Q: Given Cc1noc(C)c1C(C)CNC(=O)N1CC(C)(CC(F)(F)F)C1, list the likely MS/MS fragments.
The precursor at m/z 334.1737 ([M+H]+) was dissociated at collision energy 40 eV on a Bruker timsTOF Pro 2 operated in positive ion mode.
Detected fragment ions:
m=73.045;h=22
m=77.020;h=10
m=77.039;h=5
m=81.058;h=5
m=94.066;h=4
m=95.074;h=6
m=96.081;h=24
m=97.045;h=47
m=112.038;h=4
m=117.052;h=44
m=137.021;h=4
m=137.057;h=10
m=138.092;h=21
m=139.089;h=4
m=140.051;h=5
m=154.084;h=100
m=180.064;h=6
m=181.097;h=9
